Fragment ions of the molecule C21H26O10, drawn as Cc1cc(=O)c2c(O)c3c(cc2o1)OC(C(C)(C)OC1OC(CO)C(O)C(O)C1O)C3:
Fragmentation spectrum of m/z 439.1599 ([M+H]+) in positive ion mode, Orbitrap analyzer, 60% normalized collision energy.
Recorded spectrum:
strong (>30%): 205.049 [C11H9O4+] 217.050 [C12H9O4+]
medium (5-30%): 85.028 [C4H5O2+] 189.055 [C11H9O3+] 230.058 [C13H10O4+] 231.102 [C14H15O3+] 241.086 [C15H13O3+] 244.073 [C14H12O4+] 259.096 [C15H15O4+] 277.107 [C15H17O5+]
weak (<5%): 69.033 [C4H5O+] 177.055 [C10H9O3+]
